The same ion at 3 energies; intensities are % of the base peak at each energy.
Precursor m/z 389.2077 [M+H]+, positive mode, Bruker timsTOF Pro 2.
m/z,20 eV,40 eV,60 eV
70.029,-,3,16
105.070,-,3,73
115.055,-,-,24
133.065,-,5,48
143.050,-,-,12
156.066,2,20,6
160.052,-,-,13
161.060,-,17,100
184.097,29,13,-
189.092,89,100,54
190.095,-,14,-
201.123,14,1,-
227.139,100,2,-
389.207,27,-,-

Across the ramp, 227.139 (C11H19N2O3+) is the base peak at the low end and 161.060 (C10H9O2+) at the high end.
Question: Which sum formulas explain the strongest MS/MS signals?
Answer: 227.139 C11H19N2O3+, 201.123 C9H17N2O3+, 189.092 C12H13O2+, 184.097 C9H14NO3+, 161.060 C10H9O2+, 160.052 C10H8O2+, 156.066 C7H10NO3+, 143.050 C10H7O+
Question: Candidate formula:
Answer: C21H28N2O5
Question: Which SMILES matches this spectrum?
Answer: c1c(C(C)NC(=O)N2CCOC3(CCOCC3)C2)oc2c(OCC)cccc12
